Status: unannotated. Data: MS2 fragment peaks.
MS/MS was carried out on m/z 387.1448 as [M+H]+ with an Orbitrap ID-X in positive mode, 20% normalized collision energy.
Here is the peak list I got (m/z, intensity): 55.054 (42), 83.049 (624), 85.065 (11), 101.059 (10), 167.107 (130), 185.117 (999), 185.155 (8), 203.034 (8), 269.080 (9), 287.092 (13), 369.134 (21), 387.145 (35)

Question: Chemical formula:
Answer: C21H22O7
Question: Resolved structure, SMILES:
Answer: CC=C(C)C(=O)OC(COc1c2ccoc2cc2oc(=O)ccc12)C(C)(C)O
Question: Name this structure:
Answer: Ostruthol
Question: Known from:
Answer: Angelica archangelica, Peucedanum palustre, Peucedanum ostruthium, among others
